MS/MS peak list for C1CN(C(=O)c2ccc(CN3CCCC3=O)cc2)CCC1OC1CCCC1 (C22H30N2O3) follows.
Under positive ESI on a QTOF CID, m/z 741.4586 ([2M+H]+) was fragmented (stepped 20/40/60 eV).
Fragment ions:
202.0873|45  285.1604|9  303.1713|5  371.2340|100
CCS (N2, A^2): 286.1
